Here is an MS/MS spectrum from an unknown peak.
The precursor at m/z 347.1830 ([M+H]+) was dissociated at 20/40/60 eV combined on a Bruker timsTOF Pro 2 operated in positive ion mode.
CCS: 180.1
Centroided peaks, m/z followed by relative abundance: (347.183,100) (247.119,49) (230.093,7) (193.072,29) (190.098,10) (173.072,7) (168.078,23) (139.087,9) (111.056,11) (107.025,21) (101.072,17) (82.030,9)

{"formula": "C16H22N6O3", "smiles": "c1(=O)c(C#N)c(N2CCC(N3CCN(C)C3=O)CC2)n(C)c(=O)n1C"}
